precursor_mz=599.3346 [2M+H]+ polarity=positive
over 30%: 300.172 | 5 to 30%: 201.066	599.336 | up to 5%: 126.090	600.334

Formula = C17H21N3O2
Fragments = 300.172 C17H22N3O2+; 201.066 C11H9N2O2+
Groups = amide; benzene ring; imidazole
Smiles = Cc1c[nH]c(=O)n1-c1ccc(C(=O)N2CCCCCC2)cc1
Instrument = Bruker timsTOF Pro 2
Collision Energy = 20/40/60 eV combined
Ccs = 250.9
